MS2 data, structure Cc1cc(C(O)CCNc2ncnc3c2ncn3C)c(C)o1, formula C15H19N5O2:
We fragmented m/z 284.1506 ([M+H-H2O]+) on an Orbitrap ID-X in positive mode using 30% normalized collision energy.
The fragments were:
mass/charge;Relative intensity
43.018;4
93.070;2
107.085;7
117.070;3
135.080;100
150.077;19
162.077;84
284.152;4
